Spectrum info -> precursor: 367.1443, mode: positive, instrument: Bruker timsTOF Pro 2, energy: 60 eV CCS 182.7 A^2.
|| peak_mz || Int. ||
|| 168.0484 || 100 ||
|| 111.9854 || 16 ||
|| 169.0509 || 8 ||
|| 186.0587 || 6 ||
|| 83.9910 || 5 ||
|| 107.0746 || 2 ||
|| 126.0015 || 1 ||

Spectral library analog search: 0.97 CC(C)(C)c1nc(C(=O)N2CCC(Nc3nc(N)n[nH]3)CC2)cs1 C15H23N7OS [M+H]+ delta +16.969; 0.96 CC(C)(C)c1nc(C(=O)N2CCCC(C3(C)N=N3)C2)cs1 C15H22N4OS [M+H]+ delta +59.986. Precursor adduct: [M+H]+. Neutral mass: 366.1362. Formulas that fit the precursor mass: C21H22ClF3 (+2.2 ppm), C16H22N4O4S (+2.3 ppm), C22H17F3N2 (+7.2 ppm), C14H27ClF3O3P (+8.7 ppm); 93 CHNOPSFCl formulas within 10 ppm. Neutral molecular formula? C16H22N4O4S. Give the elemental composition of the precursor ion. C16H23N4O4S+. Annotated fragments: 168.0484 C8H10NOS+, 111.9854 C4H2NOS+, 83.9910 C3H2NS+. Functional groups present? amide, methoxy, morpholine, thiazole. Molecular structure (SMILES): COCc1nc(C2COCCN2C(=O)c2csc(C(C)(C)C)n2)no1.
